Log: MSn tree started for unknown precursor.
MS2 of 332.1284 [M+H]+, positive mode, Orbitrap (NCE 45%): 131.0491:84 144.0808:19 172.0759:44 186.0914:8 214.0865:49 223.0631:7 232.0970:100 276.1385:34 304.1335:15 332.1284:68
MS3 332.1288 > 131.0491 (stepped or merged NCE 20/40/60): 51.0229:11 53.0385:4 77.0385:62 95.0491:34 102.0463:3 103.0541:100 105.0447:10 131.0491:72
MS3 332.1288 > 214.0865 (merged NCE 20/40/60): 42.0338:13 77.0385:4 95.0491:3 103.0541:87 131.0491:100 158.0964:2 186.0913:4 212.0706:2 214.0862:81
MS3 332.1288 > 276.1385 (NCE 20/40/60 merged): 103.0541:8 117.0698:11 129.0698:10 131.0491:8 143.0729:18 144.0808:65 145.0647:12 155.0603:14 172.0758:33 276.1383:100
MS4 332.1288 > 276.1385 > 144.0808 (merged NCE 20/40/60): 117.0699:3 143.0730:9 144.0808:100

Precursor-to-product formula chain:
C21H18NO3+ -(C12H11NO2)-> C9H7O+
C21H18NO3+ -(C8H6O)-> C13H12NO2+
C21H18NO3+ -(C2O2)-> C19H18NO+ -(C9H8O)-> C10H10N+
- What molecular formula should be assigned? C21H17NO3
- Canonical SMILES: O=C1CC(c2ccccc2)Cc2[nH]c(=O)c(-c3ccccc3)c(O)c21
